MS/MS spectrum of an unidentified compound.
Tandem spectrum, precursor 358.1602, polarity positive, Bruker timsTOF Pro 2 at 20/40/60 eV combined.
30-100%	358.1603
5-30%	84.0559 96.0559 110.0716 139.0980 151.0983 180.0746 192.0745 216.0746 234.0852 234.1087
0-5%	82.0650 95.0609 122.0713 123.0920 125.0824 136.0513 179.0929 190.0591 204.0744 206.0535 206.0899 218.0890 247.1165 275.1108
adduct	[M+H]+
fragments	216.0746 C9H9F3N3+; 180.0746 C6H9F3N3+; 151.0983 C7H11N4+; 139.0980 C6H11N4+; 110.0716 C5H8N3+
formula	C14H18F3N7O
rdbe	8
smiles	Cc1cc(NC(=O)C2Cn3c(C)nnc3CN2C)nn1CC(F)(F)F
